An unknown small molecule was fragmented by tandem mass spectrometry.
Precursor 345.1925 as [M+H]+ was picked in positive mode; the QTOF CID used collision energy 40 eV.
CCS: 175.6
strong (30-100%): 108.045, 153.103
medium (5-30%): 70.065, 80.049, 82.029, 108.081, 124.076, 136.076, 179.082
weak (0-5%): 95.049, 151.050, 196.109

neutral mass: 344.1848
precursor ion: C18H25N4O3+
fragments: 153.103 C8H13N2O+; 136.076 C8H10NO+; 108.045 C6H6NO+; 82.029 C4H4NO+; 70.065 C4H8N+
diagnostic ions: 70.065 = pyrrolinium (proline/pyrrolidine immonium)
formula: C18H24N4O3
rdbe: 9
groups: urea; pyridine; pyrrolidine
smiles: Cc1cc(C2CCCN2C(=O)NCc2cccnc2OC(C)C)on1
